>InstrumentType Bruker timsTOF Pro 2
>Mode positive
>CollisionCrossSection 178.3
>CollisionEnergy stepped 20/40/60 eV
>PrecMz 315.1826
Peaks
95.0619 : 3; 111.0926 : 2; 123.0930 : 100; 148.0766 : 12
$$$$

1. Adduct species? [M+H]+
2. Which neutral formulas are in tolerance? C10H22N10S (+1.2 ppm), C15H27N2O3P (-1.9 ppm), C17H22N4O2 (+3.3 ppm), C17H30OS2 (+4.8 ppm), C9H26N6O4S (+5.4 ppm); 27 CHNOPSFCl formulas within 10 ppm
3. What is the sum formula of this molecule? C17H22N4O2
4. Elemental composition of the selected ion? C17H23N4O2+
5. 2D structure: CCc1nn(C)cc1CNC(=O)C1NCCOc2ccccc21
6. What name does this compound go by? N-[(3-ethyl-1-methyl-1H-pyrazol-4-yl)methyl]-2,3,4,5-tetrahydro-1,4-benzoxazepine-5-carboxamide
